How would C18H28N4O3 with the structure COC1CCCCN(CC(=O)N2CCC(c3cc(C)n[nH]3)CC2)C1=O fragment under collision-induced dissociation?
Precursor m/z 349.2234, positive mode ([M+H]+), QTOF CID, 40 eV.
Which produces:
96.081 7 C6H10N+
98.097 36 C6H12N+
109.077 2 C6H9N2+
128.108 88 C7H14NO+
149.108 4 C9H13N2+
156.103 32 C8H14NO2+
164.119 14 C9H14N3+
166.135 100 C9H16N3+
184.098 17 C9H14NO3+
Ion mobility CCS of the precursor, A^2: 175.8
